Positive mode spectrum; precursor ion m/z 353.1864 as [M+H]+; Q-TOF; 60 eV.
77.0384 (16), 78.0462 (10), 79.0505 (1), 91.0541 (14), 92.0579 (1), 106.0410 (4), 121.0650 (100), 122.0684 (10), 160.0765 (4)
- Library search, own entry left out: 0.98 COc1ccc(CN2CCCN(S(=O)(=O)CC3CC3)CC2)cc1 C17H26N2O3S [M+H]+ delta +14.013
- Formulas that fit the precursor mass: C21H24N2O3 (+1.2 ppm), C16H27F3N2OS (-1.4 ppm), C16H30FO5P (-6.7 ppm), C18H25F5O (-9.7 ppm); 48 CHNOPSFCl formulas within 10 ppm
- Proposed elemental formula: C21H24N2O3
- Which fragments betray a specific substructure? 121.0650 = methoxybenzyl; 91.0541 = benzyl/tropylium; 77.0384 = phenyl
- Can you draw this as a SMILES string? CCN(Cc1ccc(OC)cc1)C(=O)c1cccc(N2CCCC2=O)c1
- Compound: N-ethyl-N-[(4-methoxyphenyl)methyl]-3-(2-oxopyrrolidin-1-yl)benzamide
